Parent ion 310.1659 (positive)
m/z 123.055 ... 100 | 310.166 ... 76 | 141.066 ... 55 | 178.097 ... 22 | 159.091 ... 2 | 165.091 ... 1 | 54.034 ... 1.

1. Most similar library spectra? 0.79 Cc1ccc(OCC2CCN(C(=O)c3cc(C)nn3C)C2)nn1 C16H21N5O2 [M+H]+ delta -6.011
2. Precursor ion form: [M+H]+
3. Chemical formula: C17H19N5O
4. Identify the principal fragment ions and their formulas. 178.097 C9H12N3O+; 123.055 C6H7N2O+
5. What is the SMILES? Cc1cc(C(=O)N2CC(n3c(C)nc4ccccc43)C2)nn1C
6. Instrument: Orbitrap ID-X
7. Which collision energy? stepped or merged NCE 20/30/60
